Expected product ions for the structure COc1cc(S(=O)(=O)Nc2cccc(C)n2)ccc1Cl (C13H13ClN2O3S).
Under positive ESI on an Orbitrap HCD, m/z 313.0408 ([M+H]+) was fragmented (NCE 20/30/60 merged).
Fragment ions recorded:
strong (>30%): 81.0571 108.0681 204.9722 313.0411
medium (5-30%): 80.0493 95.0490 125.9865 157.0050 169.0164 197.0708 212.0946
weak (<5%): 105.0446 107.0126 107.0602 113.0151 129.0100 139.0056 159.0206 247.0634
